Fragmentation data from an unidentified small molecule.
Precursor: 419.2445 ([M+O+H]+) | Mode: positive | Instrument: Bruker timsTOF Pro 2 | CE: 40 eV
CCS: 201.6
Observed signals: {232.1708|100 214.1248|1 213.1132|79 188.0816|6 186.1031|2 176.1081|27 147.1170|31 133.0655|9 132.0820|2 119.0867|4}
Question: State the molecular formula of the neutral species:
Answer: C25H30N4O
Question: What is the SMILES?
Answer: CC(C)(C)c1ccc(CCC(=O)N2CCn3c(Cc4ccccc4)nnc3C2)cc1
